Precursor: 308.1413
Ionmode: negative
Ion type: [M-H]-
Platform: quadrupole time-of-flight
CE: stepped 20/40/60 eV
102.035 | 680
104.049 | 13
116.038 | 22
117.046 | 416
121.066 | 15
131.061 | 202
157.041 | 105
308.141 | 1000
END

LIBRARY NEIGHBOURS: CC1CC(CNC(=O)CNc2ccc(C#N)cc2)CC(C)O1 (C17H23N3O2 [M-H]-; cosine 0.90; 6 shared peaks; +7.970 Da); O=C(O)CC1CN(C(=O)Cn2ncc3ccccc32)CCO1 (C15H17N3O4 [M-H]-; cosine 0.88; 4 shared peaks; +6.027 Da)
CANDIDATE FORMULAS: C18H19N3O2 (+2.7 ppm), C13H25FNO4P (-6.3 ppm), C13H19F4N3O (+7.0 ppm), C15H23N3O2S (-8.2 ppm); 26 CHNOPSFCl formulas within 10 ppm
FORMULA: C18H19N3O2
SMILES: c1ccc(CNC(=O)CNc2ccc(C#N)cc2)cc1COC
